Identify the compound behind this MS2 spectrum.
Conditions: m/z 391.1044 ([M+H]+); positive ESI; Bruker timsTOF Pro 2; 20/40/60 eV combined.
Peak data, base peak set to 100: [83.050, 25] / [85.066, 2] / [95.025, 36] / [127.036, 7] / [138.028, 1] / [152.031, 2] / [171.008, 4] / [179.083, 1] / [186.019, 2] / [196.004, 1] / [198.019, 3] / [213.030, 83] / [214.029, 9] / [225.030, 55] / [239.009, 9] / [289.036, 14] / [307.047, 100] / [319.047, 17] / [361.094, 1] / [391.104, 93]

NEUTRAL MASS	390.0962
PRECURSOR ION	C18H17F2N4O2S+
FRAGMENTS	307.047 C13H9F2N4OS+; 213.030 C9H7F2N2S+; 83.050 C5H7O+
FORMULA	C18H16F2N4O2S
RDBE	12
GROUPS	amide, benzene ring, pyrazole, thiazole, aryl fluoride
SMILES	O=C(Nc1nc(-c2c(F)cccc2F)cs1)c1ccn(C2CCOCC2)n1
NAME	N-[4-(2,6-difluorophenyl)-1,3-thiazol-2-yl]-1-(oxan-4-yl)-1H-pyrazole-3-carboxamide
